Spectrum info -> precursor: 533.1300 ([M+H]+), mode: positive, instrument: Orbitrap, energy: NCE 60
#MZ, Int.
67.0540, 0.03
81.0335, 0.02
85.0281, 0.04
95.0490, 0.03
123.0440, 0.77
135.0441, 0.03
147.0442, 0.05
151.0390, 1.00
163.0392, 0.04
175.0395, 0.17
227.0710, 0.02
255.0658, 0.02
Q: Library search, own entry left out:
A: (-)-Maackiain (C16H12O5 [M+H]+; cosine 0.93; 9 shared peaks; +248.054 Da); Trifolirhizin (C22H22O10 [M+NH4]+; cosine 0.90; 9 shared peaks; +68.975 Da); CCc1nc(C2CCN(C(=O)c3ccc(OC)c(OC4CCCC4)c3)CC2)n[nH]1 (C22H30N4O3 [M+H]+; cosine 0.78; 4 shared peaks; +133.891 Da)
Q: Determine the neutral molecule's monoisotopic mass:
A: 532.1217
Q: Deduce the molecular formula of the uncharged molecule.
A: C25H24O13
Q: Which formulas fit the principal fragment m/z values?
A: 175.0395 C10H7O3+; 163.0392 C9H7O3+; 151.0390 C8H7O3+; 147.0442 C9H7O2+; 123.0440 C7H7O2+
Q: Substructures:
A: carboxylic acid, ester, alcohol, glycoside, benzene ring
Q: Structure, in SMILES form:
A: O=C(O)CC(=O)OCC1OC(Oc2ccc3c(c2)OCC2c4cc5c(cc4OC32)OCO5)C(O)C(O)C1O
Q: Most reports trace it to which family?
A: Fabaceae
